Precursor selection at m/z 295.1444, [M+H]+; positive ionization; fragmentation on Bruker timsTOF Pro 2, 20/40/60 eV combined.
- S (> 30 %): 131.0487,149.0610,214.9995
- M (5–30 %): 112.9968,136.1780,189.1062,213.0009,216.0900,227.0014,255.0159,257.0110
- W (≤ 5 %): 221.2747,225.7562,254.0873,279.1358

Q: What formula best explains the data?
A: C18H18N2O2
Q: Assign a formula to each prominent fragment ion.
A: 131.0487 C9H7O+
Q: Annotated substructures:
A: amide, benzene ring, pyridine, furan
Q: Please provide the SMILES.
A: C(=O)(c1cc(CC)ccn1)N(C)Cc1cc2ccccc2o1
